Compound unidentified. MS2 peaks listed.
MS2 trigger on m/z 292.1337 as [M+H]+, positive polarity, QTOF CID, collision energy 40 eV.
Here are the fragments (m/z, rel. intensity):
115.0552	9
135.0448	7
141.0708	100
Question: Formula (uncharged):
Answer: C19H17NO2
Question: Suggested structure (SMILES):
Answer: c12ccccc1ccc(CNC(=O)c1ccc(C)c(O)c1)c2
